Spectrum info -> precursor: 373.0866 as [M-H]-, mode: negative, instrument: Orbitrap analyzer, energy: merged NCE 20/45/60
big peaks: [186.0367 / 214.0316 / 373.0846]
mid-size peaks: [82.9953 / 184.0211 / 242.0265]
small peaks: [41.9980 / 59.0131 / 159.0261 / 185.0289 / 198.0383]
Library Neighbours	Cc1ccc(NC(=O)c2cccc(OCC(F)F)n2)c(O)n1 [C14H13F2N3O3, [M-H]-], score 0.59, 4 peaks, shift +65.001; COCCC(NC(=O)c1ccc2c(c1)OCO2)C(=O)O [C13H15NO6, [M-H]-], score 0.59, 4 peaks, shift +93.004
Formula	C18H18N2O5S
Groups	lactam; ketone; alcohol; pyridine; thiophene
Smiles	c1ccsc1C(=O)C1=C(O)C(=O)N(CCOCCO)C1c1ccccn1
